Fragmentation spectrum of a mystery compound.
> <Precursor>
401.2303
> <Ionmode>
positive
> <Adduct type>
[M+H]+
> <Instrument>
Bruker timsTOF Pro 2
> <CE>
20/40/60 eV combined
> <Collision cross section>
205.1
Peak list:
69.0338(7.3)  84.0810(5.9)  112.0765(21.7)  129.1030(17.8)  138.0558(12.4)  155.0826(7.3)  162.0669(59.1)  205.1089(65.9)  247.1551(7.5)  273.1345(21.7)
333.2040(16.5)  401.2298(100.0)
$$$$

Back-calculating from [M+H]+, 401.2303 - 1.0073 yields a neutral mass of 400.2230 Da.
10 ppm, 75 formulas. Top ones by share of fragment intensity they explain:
C20H28N6O3 +1.8 ppm, 100%
C20H36N2O2S2 +3.0 ppm, 100%
C15H29ClN10O +4.0 ppm, 100%
Equal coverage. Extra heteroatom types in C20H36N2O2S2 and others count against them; C20H28N6O3 stands (+1.8 ppm, RDBE 10).
Candidate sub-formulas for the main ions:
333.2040 C16H25N6O2+, loss of C4H4O
273.1345 C14H17N4O2+, loss of C6H12N2O
205.1089 C10H13N4O+, loss of C10H16N2O2
162.0669 C8H8N3O+, loss of C12H21N3O2
138.0558 C7H8NO2+, loss of C13H21N5O
129.1030 C6H13N2O+, loss of C14H16N4O2
112.0765 C6H10NO+, loss of C14H19N5O2
Taken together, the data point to CC1CN(C(=O)Nc2ccc(N3CCN(C(=O)C4CC4)CC3)nc2)CC1C(N)=O (C20H28N6O3).
